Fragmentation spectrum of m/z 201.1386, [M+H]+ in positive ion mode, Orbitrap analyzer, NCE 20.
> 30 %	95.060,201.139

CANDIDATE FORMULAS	C13H16N2 (-0.1 ppm)
FORMULA	C13H16N2
PRECURSOR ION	C13H17N2+
FRAGMENTS	95.060 C5H7N2+
RDBE	7
CLASS	Benzene and substituted derivatives / Xylenes
SMILES	Cc1cccc(C(C)c2cnc[nH]2)c1C
